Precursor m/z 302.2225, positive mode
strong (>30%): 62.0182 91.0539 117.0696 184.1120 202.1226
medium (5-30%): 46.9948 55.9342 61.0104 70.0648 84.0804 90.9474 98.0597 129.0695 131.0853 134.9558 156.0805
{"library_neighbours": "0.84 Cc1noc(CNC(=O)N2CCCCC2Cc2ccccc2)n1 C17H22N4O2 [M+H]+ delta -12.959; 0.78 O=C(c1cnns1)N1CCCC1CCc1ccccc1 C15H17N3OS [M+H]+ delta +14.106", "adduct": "[M+H]+", "formula": "C18H27N3O", "smiles": "CN1CCN(C(=O)N2CCCCC(c3ccccc3)C2)CC1", "instrument": "Orbitrap ID-X", "collision_energy": "NCE 60"}
